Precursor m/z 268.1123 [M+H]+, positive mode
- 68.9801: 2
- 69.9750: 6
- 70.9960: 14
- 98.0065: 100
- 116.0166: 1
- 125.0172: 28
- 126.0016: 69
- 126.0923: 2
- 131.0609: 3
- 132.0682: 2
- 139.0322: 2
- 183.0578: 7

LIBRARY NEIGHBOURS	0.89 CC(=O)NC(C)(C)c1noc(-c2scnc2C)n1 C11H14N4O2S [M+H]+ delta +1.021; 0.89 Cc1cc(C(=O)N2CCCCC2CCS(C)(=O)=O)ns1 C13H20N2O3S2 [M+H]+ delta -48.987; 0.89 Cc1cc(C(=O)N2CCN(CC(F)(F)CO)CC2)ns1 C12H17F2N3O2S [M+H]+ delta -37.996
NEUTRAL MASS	267.1041
CANDIDATE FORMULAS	C9H18FN3O3S (-1.0 ppm), C12H14F5N (+1.4 ppm), C9H15F6NO (-2.8 ppm), C12H17N3O2S (+3.3 ppm), C10H19FNO4P (+5.4 ppm); 20 CHNOPSFCl formulas within 10 ppm
FORMULA	C12H17N3O2S
SMILES	CCC1C(=O)N(C)CCN1C(=O)c1cc(C)sn1
INSTRUMENT	Bruker timsTOF Pro 2
COLLISION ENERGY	60 eV
CCS	159.1
